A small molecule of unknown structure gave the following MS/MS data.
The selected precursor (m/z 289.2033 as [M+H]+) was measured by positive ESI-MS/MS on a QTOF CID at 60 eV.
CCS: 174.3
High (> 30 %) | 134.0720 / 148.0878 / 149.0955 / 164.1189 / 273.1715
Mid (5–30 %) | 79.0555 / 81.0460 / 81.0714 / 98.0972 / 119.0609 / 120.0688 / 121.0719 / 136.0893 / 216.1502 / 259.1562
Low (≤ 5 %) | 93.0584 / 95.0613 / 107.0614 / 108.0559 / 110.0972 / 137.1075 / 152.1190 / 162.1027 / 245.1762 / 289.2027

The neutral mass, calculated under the [M+H]+ assumption, is 289.2033 - 1.0073 = 288.1960 Da.
Considering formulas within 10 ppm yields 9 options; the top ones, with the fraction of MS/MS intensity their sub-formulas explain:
C13H25FN4O2 -0.5 ppm, 37%
C14H29N2O2P -2.2 ppm, 68%
C15H29ClN2O -2.8 ppm, 29%
C16H24N4O +3.5 ppm, 98%
C9H21FN10 +8.9 ppm, 72%
C9H21FN10 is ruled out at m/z 136.0893, a fragment that C16H24N4O explains as C7H10N3+.
Consensus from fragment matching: C16H24N4O (+3.5 ppm error, RDBE 7).
Top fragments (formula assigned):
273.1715 C15H21N4O+, loss of CH4
259.1562 C14H19N4O+, loss of C2H6
164.1189 C9H14N3+, loss of C7H11NO
148.0878 C8H10N3+, loss of C8H15NO
134.0720 C7H8N3+, loss of C9H17NO
Likely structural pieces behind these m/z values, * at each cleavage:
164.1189 *CN(*)c1ccnc(C(C)(C)C)n1
148.0878 *N(*)c1ccnc(C(C)(C)C)n1
The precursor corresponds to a C16H24N4O species with structure CC(C)(C)c1nccc(N2CC(=O)NC3CCCCC32)n1.
